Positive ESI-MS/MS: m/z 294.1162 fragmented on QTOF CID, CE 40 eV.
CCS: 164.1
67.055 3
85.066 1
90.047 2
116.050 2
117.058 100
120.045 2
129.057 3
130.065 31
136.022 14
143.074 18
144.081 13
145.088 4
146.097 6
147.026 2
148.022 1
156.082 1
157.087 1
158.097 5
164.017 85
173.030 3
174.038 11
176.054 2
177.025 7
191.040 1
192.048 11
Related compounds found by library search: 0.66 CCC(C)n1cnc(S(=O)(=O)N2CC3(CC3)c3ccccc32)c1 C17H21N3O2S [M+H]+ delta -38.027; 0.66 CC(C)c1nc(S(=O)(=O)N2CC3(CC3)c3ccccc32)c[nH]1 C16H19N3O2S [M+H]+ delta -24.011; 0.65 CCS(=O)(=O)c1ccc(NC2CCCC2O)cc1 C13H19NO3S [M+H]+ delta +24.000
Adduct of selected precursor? [M+H]+
Formula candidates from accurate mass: C15H19NO3S (+1.2 ppm), C10H14F3N5O2 (-3.5 ppm), C15H16FNO4 (+8.8 ppm), C13H18F3NOS (+9.6 ppm); 26 CHNOPSFCl formulas within 10 ppm
Based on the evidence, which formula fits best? C15H19NO3S
Annotated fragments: 164.017 C8H6NOS+, 143.074 C10H9N+, 136.022 C7H6NS+, 130.065 C9H8N+, 117.058 C8H7N+
Report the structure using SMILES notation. O=S(=O)(C1CCOCC1)N1CC2(CC2)c2ccccc21
